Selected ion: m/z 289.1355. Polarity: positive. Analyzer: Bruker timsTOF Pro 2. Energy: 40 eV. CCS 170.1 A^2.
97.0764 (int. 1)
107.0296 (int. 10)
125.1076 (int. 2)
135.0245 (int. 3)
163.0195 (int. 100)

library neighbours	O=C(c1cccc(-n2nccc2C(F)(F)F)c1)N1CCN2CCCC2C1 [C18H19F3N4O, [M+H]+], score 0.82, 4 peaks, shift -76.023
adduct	[M+H]+
candidate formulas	C18H21ClO (+0.5 ppm), C10H23Cl2FN4 (-0.5 ppm), C16H17FN2O2 (+2.8 ppm), C16H20N2OS (-4.9 ppm); 26 CHNOPSFCl formulas within 10 ppm
formula	C16H17FN2O2
fragments	163.0195 C9H4FO2+, 135.0245 C8H4FO+, 107.0296 C7H4F+
groups	amide; tertiary amine; benzene ring; piperazine; pyrrolidine; furan; aryl fluoride
smiles	O=C(c1coc2cc(F)ccc12)N1CCN2CCCC2C1
